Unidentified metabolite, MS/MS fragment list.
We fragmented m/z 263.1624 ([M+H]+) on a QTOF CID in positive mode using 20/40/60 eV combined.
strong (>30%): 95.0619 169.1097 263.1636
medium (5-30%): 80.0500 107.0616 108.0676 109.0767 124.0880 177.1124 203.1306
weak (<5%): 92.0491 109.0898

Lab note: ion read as [M+H]+, so M = 263.1624 - 1.0073 = 262.1551 Da.
Mass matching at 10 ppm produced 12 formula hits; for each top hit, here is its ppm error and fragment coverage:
C9H19FN6O2 -0.9 ppm, 85%
C10H23N4O2P -2.8 ppm, 78%
C12H18N6O +3.5 ppm, 90%
Most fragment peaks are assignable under C12H18N6O, so it is kept (+3.5 ppm, RDBE 7).
My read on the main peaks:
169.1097 C7H13N4O+, loss of C5H6N2
124.0880 C6H10N3+, loss of C6H9N3O
109.0767 C6H9N2+, loss of C6H10N4O
108.0676 C6H8N2+, loss of C6H11N4O
107.0616 C6H7N2+, loss of C6H12N4O
95.0619 C5H7N2+, loss of C7H12N4O
80.0500 C5H6N+, loss of C7H13N5O
Observed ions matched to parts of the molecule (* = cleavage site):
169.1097 *N1CC(OC)C(c2c[nH]nn2)C1
95.0619 *Cc1n[nH]cc1C
Structure: COC1CN(Cc2n[nH]cc2C)CC1c1c[nH]nn1 (C12H18N6O).
